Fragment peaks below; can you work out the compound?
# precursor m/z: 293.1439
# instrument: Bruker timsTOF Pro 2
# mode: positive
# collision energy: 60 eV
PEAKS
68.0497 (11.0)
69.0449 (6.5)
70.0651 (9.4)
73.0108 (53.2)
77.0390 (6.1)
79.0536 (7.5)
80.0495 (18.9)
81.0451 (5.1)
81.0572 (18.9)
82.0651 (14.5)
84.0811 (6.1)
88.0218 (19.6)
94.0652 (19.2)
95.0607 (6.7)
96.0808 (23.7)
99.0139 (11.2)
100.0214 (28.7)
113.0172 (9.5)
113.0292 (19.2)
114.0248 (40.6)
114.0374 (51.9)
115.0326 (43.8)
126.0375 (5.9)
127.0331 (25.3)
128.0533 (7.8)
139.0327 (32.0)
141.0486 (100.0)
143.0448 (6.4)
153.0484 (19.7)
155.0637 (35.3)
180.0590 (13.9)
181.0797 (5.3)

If [M+H]+ is correct, the neutral compound is 293.1439 - 1.0073 = 292.1366 Da.
Filtering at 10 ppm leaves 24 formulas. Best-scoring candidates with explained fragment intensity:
C11H21FN4O2S -1.0 ppm, 97%
C12H25N2O2PS -2.8 ppm, 97%
C14H20N4OS +2.9 ppm, 99%
C11H24N4OS2 -8.7 ppm, 88%
Fragment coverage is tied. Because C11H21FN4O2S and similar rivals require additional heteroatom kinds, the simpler C14H20N4OS is chosen (+2.9 ppm; RDBE 7).
Peak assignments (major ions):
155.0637 C7H11N2S+, loss of C7H10N2O
153.0484 C7H9N2S+, loss of C7H12N2O
141.0486 C6H9N2S+, loss of C8H12N2O
139.0327 C6H7N2S+, loss of C8H14N2O
127.0331 C5H7N2S+, loss of C9H14N2O
115.0326 C4H7N2S+, loss of C10H14N2O
114.0248 C4H6N2S+, loss of C10H15N2O
100.0214 C4H6NS+, loss of C10H15N3O
96.0808 C6H10N+, loss of C8H11N3OS
Solution: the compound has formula C14H20N4OS and SMILES Cc1csc(N2CCN(Cc3cc(C)on3)CC2C)n1.
